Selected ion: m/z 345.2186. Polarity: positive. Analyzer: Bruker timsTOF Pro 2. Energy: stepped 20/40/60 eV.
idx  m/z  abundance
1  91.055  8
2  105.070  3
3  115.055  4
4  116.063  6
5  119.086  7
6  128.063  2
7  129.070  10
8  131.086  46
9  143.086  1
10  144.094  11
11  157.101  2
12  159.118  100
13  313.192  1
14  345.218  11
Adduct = [M+H]+
Neutral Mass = 344.2100
Precursor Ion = C20H29N2O3+
Fragments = 159.118 C12H15+, 144.094 C11H12+, 131.086 C10H11+, 129.070 C10H9+, 119.086 C9H11+, 116.063 C9H8+, 115.055 C9H7+, 91.055 C7H7+
Formula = C20H28N2O3
Rdbe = 8
Smiles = COC(=O)N1CCCN(C(=O)C2(c3cc(C)cc(C)c3)CCC2)CC1
